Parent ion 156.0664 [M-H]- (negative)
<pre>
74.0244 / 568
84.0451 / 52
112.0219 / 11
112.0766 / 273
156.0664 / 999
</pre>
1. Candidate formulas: C7H11NO3 (-1.4 ppm)
2. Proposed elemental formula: C7H11NO3
3. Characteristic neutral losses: CO2 (carbon dioxide) to 112.0766
4. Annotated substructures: carboxylic acid; amide
5. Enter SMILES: O=C(O)CNC(=O)C1CCC1
6. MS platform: Orbitrap ID-X
7. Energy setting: NCE 20%
